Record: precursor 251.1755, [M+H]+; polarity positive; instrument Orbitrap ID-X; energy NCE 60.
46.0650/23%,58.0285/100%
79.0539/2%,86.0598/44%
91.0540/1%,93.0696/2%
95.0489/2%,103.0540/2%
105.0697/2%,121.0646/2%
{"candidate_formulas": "C14H22N2O2 (+0.4 ppm), C7H22N8S (-2.4 ppm), C9H23ClN6 (+3.8 ppm); 4 CHNOPSFCl formulas within 5 ppm", "formula": "C14H22N2O2", "class": "Benzenoids > Benzene and substituted derivatives > Phenoxy compounds", "smiles": "CCN(C)C(=O)Oc1cccc(C(C)N(C)C)c1", "name": "rivastigmine"}
